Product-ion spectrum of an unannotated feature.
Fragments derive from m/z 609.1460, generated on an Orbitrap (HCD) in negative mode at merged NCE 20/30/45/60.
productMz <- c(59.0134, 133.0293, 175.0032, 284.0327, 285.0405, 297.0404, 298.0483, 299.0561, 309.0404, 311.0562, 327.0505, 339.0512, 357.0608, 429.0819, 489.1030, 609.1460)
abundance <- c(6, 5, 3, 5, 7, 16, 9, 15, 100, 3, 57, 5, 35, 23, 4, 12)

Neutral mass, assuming [M-H]-: 609.1460 + 1.0073 = 610.1533 Da.
Within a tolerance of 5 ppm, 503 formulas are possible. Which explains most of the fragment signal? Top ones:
C27H30O16 -0.2 ppm, 100%
C25H23F5N8O3S -0.2 ppm, 100%
C27H29F3N4O5S2 +0.2 ppm, 100%
Parsimony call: C27H30O16 (-0.2 ppm, RDBE 13) beats C25H23F5N8O3S, which covers the fragments equally but needs more heteroatom kinds.
Interpreting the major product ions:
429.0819 C21H17O10-, loss of a hexose (C6H12O6)
357.0608 C18H13O8-, loss of C9H16O8
327.0505 C17H11O7-, loss of C10H18O9
309.0404 C17H9O6-, loss of C10H20O10
299.0561 C16H11O6-, loss of C11H18O10
298.0483 C16H10O6-, loss of C11H19O10
297.0404 C16H9O6-, loss of C11H20O10
Structural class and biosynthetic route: Shikimates and Phenylpropanoids > Flavonoids
Answer: 2''-O-beta-L-galactopyranosylorientin; C27H30O16; O=c1cc(-c2ccc(O)c(O)c2)oc2c(C3OC(CO)C(O)C(O)C3OC3OC(CO)C(O)C(O)C3O)c(O)cc(O)c12
